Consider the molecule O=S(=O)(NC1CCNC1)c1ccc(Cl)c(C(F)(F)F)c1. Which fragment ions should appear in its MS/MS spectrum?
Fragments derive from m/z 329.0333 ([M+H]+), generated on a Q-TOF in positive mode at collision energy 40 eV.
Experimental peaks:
• 329.032: 14 [C11H13ClF3N2O2S+]
• 262.984: 2 [C9H6ClF2N2OS+]
• 242.949: 6 [C7H3ClF3O2S+]
• 226.955: 13 [C7H3ClF3OS+]
• 221.956: 14
• 206.993: 9
• 178.988: 24
• 83.061: 5 [C4H7N2+]
• 70.065: 100 [C4H8N+]
• 68.050: 15 [C4H6N+]
Ion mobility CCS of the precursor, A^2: 170.7
